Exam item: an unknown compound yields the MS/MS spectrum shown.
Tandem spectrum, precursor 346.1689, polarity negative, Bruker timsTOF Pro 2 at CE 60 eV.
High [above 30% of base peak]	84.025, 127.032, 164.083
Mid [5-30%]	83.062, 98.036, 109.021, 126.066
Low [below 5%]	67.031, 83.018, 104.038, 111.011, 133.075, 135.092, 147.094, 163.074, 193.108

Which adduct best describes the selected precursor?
[M-H]-
Formula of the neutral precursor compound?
C17H22FN5O2
Top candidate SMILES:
C1(c2n[nH]c(=O)n2C(C)C)C(C2CC2)CCN1C(=O)c1cc(F)c[nH]1
